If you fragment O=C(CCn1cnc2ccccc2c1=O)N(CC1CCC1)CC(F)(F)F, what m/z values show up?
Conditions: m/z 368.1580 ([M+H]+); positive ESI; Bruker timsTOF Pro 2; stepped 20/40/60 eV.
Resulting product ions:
106.0102; 467 [C3H2F2NO+],
124.0373; 26 [C4H5F3N+],
126.0165; 446 [C3H3F3NO+],
136.0373; 24 [C5H5F3N+],
147.0556; 93 [C8H7N2O+],
154.0478; 464 [C5H7F3NO+],
201.0662; 89 [C11H9N2O2+],
222.1103; 263 [C10H15F3NO+],
368.1584; 1000 [C18H21F3N3O2+]
